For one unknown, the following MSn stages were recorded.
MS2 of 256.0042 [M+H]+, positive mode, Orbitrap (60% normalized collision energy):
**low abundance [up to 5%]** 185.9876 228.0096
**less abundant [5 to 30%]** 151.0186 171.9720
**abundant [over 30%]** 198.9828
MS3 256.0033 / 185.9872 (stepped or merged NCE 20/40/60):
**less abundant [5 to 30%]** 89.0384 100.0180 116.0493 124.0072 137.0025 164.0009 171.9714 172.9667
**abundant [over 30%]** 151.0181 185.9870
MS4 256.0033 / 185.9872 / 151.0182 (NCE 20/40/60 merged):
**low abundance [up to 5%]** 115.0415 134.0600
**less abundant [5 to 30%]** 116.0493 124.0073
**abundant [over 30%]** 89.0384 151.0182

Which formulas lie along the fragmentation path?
C10H8Cl2N3O+, minus C2H2N2O gives C8H6Cl2N+, minus Cl gives C8H6ClN+
- Write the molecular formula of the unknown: C10H7Cl2N3O
- Give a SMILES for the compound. O=C1CN2Cc3c(ccc(Cl)c3Cl)NC2=N1
- Which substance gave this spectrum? anagrelide
